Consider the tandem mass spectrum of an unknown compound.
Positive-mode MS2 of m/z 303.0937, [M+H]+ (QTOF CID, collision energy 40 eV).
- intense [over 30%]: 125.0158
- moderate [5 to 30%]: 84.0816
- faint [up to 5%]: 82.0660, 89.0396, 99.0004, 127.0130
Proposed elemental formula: C13H19ClN2O2S. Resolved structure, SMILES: CN(C1CCNCC1)S(=O)(=O)Cc1ccccc1Cl.
